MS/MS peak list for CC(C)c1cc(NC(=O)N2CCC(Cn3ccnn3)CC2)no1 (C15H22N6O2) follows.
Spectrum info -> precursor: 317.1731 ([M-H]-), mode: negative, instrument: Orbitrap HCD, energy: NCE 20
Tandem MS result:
dominant (above 30% of base peak) at m/z 68.025 [C2H2N3-] / 317.173 [C15H21N6O2-].
intermediate (5-30%) at m/z 41.998 [CNO-] / 248.140 [C13H18N3O2-].
minor (below 5%) at m/z 124.064 [C6H8N2O-] / 125.072 [C6H9N2O-] / 151.051 [C7H7N2O2-].
